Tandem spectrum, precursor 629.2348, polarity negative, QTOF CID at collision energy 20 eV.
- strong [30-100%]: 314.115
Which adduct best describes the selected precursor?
[2M-H]-
What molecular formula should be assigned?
C16H17N3O4
